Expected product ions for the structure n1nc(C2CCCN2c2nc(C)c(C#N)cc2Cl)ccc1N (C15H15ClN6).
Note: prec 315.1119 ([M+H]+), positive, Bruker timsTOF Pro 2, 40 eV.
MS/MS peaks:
{94.0653, 3}, {104.0499, 4} [C7H6N+], {121.0767, 7} [C7H9N2+], {131.0610, 16} [C8H7N2+], {133.0641, 54} [C7H7N3+], {146.0717, 12} [C8H8N3+], {148.0877, 100} [C8H10N3+], {180.0331, 5} [C8H7ClN3+]
Ion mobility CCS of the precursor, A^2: 173.5
